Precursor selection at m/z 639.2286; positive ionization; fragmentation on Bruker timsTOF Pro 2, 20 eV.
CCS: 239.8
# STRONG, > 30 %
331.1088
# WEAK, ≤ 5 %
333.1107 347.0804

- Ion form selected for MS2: [2M+Na]+
- what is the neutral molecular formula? C15H20N2O3S
- RDB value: 7
